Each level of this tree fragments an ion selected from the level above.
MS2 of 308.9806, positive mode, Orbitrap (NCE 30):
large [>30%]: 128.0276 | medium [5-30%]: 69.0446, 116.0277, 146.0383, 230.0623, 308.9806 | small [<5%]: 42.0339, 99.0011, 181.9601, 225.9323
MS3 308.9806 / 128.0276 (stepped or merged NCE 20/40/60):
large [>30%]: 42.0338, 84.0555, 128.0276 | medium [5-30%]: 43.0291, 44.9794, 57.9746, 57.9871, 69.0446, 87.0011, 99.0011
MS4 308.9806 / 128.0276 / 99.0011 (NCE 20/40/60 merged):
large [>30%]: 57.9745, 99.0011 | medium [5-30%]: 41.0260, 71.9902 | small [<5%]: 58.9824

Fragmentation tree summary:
C11H10BrN4S+, minus C7H4BrN gives C4H6N3S+, minus CH3N gives C3H3N2S+
Q: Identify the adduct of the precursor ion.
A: [M+H]+
Q: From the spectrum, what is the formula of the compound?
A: C11H9BrN4S
Q: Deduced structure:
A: Cc1nnc2n1N=C(c1ccc(Br)cc1)CS2
Q: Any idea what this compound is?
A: 6-(4-bromophenyl)-3-methyl-7H-[1,2,4]triazolo[3,4-b][1,3,4]thiadiazine
